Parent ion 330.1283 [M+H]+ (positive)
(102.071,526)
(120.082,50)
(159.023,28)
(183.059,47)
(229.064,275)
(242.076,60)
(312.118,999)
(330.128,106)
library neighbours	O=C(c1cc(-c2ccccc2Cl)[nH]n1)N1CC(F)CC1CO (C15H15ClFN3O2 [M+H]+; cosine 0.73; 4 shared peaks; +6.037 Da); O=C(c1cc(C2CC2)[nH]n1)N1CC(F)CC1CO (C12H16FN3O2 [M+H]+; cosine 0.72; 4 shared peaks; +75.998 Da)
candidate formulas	C14H20FN3O3S (+0.3 ppm), C12H14F3N7O (-0.5 ppm), C22H16FNO (-1.7 ppm), C15H13F2N7 (+3.0 ppm), C9H15F4N7O2 (-4.0 ppm); 25 CHNOPSFCl formulas within 5 ppm
formula	C14H20FN3O3S
rdbe	6
smiles	CC(C)C(=O)Nc1nc(CC(=O)N2CC(F)CC2CO)cs1
instrument	Orbitrap ID-X
collision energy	NCE 20%
